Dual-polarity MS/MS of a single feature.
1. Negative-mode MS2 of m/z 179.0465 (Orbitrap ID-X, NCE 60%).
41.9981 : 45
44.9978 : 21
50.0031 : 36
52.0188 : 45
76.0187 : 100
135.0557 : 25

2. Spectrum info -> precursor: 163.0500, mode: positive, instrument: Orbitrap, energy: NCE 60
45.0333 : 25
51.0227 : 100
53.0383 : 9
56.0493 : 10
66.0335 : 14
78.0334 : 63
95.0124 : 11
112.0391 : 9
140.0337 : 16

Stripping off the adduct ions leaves 180.0538 from 179.0465 as [M-H]-, 180.0533 from 163.0500 as [M+H-H2O]+.
formula: C8H8N2O3
fragments: from the [M+H-H2O]+ precursor, 78.0334 C5H4N+
smiles: c1cc(C(=O)NC)ncc1C(=O)O
